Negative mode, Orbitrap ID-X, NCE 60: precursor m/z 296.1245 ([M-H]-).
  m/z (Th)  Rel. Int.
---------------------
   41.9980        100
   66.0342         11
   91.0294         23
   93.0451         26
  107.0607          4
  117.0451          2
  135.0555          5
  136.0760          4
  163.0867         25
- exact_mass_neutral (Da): 297.1325
- Top-ranked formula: C13H19N3O5
- Diagnostic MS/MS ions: 41.9980 = cyanate
- SMILES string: CC(C)C(=O)Nc1ccn(C2CC(O)C(CO)O2)c(=O)n1
